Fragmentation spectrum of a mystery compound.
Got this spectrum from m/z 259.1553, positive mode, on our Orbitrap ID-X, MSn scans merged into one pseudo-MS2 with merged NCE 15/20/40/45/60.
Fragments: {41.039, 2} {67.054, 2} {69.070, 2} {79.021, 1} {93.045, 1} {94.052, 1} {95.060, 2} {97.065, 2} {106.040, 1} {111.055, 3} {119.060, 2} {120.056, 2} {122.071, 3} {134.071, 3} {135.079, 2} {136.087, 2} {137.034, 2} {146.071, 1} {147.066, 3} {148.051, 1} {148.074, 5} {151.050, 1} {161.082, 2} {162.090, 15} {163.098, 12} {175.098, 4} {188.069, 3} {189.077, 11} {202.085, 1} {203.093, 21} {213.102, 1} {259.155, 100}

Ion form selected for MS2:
[M+H]+
Q: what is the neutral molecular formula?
C14H18N4O
SMILES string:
Cc1nn(C)c2ncc(NC(=O)C3CC3(C)C)cc12
